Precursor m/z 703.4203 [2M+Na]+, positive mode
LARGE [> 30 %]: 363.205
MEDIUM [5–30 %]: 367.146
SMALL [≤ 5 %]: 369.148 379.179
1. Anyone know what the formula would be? C21H28N2O2
2. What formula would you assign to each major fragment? 363.205 C21H28N2NaO2+
3. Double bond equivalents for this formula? 9
4. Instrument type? Bruker timsTOF Pro 2
5. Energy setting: 40 eV
6. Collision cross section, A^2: 261.0
